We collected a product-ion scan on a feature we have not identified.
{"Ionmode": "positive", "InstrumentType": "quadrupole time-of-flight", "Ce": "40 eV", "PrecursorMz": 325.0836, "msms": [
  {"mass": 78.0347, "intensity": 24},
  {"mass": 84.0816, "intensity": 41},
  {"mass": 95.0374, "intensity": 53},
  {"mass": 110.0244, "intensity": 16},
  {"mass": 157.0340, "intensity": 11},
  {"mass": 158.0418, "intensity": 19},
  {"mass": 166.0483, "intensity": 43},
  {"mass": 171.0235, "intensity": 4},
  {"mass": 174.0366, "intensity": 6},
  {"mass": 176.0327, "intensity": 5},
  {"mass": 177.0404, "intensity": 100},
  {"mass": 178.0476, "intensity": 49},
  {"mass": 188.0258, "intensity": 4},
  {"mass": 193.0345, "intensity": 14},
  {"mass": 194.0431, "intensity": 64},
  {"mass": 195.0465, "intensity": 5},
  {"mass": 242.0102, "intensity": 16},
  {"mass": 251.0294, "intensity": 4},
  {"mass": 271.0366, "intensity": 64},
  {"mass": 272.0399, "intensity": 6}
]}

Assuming [M+H]+, subtracting the adduct gives 325.0836 - 1.0073 = 324.0763 Da for the neutral.
Taking C12H15F3N2O3S from the 86 candidates at 10 ppm (+2.4 ppm error, RDBE 5).
Main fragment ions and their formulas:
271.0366 C8H10F3N2O3S+, loss of C4H6
242.0102 C7H7F3NO3S+, loss of C5H9N
188.0258 C6H8N2O3S+, loss of C6H8F3
176.0327 C7H5F3NO+, loss of C5H11NO2S
84.0816 C5H10N+, loss of C7H6F3NO3S
Bond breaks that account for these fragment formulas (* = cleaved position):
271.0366 *N(C)S(=O)(=O)c1ccc(OCC(F)(F)F)nc1
242.0102 *S(=O)(=O)c1ccc(OCC(F)(F)F)nc1
188.0258 *Oc1ccc(S(=O)(=O)N(*)C)cn1
176.0327 *c1ccc(OCC(F)(F)F)nc1
These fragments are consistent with N-cyclobutyl-N-methyl-6-(2,2,2-trifluoroethoxy)pyridine-3-sulfonamide, C12H15F3N2O3S (CN(C1CCC1)S(=O)(=O)c1ccc(OCC(F)(F)F)nc1).
